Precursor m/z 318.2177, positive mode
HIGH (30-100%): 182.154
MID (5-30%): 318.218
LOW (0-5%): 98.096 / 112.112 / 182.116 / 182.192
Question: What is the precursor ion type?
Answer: [M+H]+
Question: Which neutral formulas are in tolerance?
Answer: C18H27N3O2 (+0.3 ppm), C11H27N9S (-1.9 ppm), C13H27F4N3O (+4.4 ppm); 7 CHNOPSFCl formulas within 5 ppm
Question: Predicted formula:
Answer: C18H27N3O2
Question: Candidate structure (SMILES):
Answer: C1CN(CC2CCOC2)CCC1COc1cc(C2CC2)ncn1
Question: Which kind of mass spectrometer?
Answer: Orbitrap ID-X
Question: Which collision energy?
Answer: 30% (normalized)
